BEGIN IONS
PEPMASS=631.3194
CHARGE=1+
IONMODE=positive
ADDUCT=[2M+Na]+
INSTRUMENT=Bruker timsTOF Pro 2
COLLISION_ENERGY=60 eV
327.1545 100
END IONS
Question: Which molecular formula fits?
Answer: C14H20N6O2
